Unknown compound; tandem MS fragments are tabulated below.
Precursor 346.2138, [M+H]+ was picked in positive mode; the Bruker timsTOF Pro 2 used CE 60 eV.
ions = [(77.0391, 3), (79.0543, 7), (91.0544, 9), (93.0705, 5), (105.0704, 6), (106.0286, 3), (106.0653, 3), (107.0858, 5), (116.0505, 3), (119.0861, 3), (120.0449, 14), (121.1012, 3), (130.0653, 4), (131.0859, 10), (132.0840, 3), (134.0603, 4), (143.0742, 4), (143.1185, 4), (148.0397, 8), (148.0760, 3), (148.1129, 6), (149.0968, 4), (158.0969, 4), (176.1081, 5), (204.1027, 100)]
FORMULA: C19H27N3O3
GROUPS: amide; tertiary amine; pyridine; morpholine; pyrrolidine
SMILES: CCC1CCc2[nH]c(=O)c(C(=O)N3CC4OCCN(C)C4C3)cc2C1
